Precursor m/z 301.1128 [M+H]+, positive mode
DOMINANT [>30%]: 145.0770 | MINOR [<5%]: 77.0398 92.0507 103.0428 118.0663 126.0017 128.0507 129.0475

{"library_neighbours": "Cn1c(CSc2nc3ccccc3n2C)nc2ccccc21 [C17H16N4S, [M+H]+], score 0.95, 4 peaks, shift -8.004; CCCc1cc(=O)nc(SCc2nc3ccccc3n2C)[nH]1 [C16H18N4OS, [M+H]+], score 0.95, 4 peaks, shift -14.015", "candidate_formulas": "C15H16N4OS (+3.5 ppm), C11H21FO6S (+4.1 ppm), C11H16N4O6 (-4.9 ppm), C12H26ClO2PS (-8.1 ppm); 42 CHNOPSFCl formulas within 10 ppm", "formula": "C15H16N4OS", "groups": "amide, benzene ring, imidazole, thiazole", "smiles": "Cc1nc(C(=O)N(C)Cc2nc3ccccc3n2C)cs1", "name": "N,2-dimethyl-N-[(1-methyl-1H-1,3-benzodiazol-2-yl)methyl]-1,3-thiazole-4-carboxamide", "instrument": "Bruker timsTOF Pro 2", "collision_energy": "40 eV", "ccs": "170.7"}
